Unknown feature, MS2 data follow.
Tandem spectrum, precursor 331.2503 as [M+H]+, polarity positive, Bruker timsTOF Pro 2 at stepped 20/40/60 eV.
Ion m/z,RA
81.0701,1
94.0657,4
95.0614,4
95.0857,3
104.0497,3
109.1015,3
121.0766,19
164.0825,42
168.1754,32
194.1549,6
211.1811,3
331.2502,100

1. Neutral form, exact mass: 330.2420
2. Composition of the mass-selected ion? C19H31N4O+
3. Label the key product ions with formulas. 211.1811 C12H23N2O+, 194.1549 C12H20NO+, 168.1754 C11H22N+, 164.0825 C8H10N3O+, 121.0766 C7H9N2+, 104.0497 C7H6N+, 95.0614 C5H7N2+, 94.0657 C6H8N+
4. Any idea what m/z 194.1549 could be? C12H20NO+
5. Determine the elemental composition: C19H30N4O
6. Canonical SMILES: O=C(NC1CCc2[nH]cnc2C1)N1CCCC2(CCCCC2)CC1
7. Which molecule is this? N-(4,5,6,7-tetrahydro-1H-1,3-benzodiazol-5-yl)-9-azaspiro[5.6]dodecane-9-carboxamide
